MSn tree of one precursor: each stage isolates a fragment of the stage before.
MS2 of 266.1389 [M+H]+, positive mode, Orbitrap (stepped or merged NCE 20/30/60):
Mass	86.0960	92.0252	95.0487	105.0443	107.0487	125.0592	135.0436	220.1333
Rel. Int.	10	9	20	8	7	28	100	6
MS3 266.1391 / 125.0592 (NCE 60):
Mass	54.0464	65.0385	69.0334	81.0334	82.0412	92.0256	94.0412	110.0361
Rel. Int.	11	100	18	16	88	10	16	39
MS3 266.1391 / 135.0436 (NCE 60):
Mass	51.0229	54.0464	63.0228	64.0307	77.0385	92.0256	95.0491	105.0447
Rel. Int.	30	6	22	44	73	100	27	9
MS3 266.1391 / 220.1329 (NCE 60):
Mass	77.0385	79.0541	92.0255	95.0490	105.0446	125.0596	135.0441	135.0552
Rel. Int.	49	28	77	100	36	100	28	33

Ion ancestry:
C14H20NO4+, minus C7H11NO2 gives C7H9O2+
C14H20NO4+, minus C6H13NO2 gives C8H7O2+
C14H20NO4+, minus CH2O2 gives C13H18NO2+
Based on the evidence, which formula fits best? C14H19NO4
Identify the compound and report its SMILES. c1cc(OC)cc(C(=O)NC(CC(C)C)C(=O)O)c1
Record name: N-(3-methoxybenzoyl)leucine
